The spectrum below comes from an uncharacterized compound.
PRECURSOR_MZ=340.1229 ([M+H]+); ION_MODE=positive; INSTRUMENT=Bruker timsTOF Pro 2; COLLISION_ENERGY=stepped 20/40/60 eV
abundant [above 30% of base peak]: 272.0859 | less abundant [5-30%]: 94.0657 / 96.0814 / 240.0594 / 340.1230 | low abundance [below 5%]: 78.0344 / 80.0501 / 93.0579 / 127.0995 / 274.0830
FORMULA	C16H19ClFN3O2
NAME	2-[(4R)-1-[2-(2-chloro-4-fluorophenoxy)ethyl]-4-methoxypyrrolidin-2-yl]-1H-imidazole
SMILES	COC1CC(c2ncc[nH]2)N(CCOc2ccc(F)cc2Cl)C1
